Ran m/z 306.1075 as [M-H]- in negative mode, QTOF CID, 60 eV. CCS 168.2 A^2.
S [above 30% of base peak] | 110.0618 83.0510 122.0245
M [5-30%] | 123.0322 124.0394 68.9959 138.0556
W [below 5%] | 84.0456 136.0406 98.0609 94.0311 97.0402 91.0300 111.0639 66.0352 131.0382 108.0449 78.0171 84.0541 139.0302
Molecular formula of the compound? C12H16F3N3O3. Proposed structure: CNC(=O)C1(C(=O)NC2CCN(CC(F)(F)F)C2=O)CC1.
